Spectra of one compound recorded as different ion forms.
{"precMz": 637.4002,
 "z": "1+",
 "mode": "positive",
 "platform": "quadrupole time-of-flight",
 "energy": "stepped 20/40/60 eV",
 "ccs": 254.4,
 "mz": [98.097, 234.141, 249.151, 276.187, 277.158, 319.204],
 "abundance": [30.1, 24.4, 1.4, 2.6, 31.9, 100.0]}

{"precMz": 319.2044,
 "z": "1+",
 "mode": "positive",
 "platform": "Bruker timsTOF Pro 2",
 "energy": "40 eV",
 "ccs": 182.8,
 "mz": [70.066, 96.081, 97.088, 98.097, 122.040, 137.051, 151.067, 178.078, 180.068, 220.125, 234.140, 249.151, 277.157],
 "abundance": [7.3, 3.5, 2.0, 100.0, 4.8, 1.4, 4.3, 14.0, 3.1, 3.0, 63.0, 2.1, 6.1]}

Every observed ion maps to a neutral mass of 318.1965 from 637.4002 as [2M+H]+, 318.1971 from 319.2044 as [M+H]+.
{"formula": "C16H23FN6", "fragments": "from the [M+H]+ precursor, 277.157 C13H18FN6+, 122.040 C7H5FN+, 98.097 C6H12N+, 96.081 C6H10N+, 70.066 C4H8N+", "smiles": "CC(C)n1nnnc1-c1ccc(NC2CCN(C)CC2)cc1F"}
